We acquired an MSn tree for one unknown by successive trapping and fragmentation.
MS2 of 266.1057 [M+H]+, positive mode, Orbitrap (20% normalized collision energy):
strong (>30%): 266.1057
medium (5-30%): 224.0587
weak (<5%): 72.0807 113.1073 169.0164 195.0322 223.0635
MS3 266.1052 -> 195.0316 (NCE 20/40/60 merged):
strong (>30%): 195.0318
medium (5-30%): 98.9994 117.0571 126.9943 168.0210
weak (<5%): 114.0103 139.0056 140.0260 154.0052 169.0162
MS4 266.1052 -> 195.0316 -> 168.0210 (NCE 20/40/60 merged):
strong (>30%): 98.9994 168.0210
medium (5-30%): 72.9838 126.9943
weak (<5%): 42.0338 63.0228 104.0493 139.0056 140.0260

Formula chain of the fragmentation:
C13H17ClN3O+ -(C4H9N)-> C9H8ClN2O+ -(CHN)-> C8H7ClNO+
formula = C13H16ClN3O
smiles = CC1CCN(c2nc3cc(Cl)ccc3o2)CCN1
